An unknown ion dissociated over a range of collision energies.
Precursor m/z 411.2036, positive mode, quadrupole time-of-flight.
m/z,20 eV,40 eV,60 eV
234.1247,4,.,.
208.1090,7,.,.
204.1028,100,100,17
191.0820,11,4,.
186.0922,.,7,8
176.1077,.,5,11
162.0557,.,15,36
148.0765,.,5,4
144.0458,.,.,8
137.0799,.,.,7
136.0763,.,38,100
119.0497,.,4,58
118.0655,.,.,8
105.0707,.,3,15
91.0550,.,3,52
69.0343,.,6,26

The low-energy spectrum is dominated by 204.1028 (C12H14NO2+), the high-energy spectrum by 136.0763 (C8H10NO+).
ADDUCT	[M+H]+
FRAGMENTS	204.1028 C12H14NO2+, 191.0820 C10H11N2O2+, 176.1077 C11H14NO+, 162.0557 C9H8NO2+, 136.0763 C8H10NO+, 119.0497 C8H7O+, 105.0707 C8H9+, 91.0550 C7H7+
FORMULA	C22H26N4O4
SMILES	CCC1Oc2cc(C(C)NC(=O)NCc3ccc(CC(N)=O)cc3)ccc2NC1=O
